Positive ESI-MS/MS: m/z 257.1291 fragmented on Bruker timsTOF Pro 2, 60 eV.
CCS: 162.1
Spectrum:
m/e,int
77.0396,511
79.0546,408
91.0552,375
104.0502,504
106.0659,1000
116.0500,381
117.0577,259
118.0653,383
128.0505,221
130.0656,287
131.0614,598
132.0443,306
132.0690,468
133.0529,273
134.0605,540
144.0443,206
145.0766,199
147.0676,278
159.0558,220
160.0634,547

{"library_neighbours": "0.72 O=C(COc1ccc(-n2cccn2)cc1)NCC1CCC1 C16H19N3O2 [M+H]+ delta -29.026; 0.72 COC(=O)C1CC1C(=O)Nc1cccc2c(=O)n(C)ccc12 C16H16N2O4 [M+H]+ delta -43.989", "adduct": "[M+H]+", "formula": "C15H16N2O2", "fragments": "160.0634 C9H8N2O+, 132.0690 C8H8N2+, 131.0614 C8H7N2+, 130.0656 C9H8N+, 118.0653 C8H8N+, 117.0577 C8H7N+, 116.0500 C8H6N+, 77.0396 C6H5+", "groups": "amide; benzene ring; pyridine", "smiles": "C(=O)(Nc1cccc2c(=O)n(C)ccc12)C1CC1C"}
